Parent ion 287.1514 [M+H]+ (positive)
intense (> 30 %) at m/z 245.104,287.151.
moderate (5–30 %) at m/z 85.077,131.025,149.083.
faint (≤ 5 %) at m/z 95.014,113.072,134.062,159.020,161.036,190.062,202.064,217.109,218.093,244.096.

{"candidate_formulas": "C14H23ClN2O2 (-2.4 ppm), C15H18N4O2 (+4.0 ppm), C11H24ClFN2O3 (-6.4 ppm); 23 CHNOPSFCl formulas within 10 ppm", "formula": "C15H18N4O2", "precursor_ion": "C15H19N4O2+", "fragments": "245.104 C12H13N4O2+; 149.083 C7H9N4+; 131.025 C7H3N2O+", "rdbe": "9", "smiles": "CC(C)N1CCN(c2oc(-c3ccco3)nc2C#N)CC1", "name": "2-(furan-2-yl)-5-[4-(propan-2-yl)piperazin-1-yl]-1,3-oxazole-4-carbonitrile", "instrument": "Bruker timsTOF Pro 2", "collision_energy": "20/40/60 eV combined", "ccs": "172.4"}
